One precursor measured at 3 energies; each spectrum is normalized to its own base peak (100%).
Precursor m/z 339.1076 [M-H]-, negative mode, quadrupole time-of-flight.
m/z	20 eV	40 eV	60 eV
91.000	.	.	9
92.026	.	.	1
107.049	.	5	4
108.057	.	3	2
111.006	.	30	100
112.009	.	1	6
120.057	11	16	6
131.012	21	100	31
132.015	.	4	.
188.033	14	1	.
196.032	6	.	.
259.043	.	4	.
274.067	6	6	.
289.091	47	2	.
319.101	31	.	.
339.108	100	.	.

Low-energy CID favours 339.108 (C15H14F3N4O2-), whereas high-energy CID favours 111.006 (C6HF2-).
Formula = C15H15F3N4O2
Smiles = CN(CC1OCCC1c1ncn[nH]1)C(=O)c1cc(F)c(F)cc1F
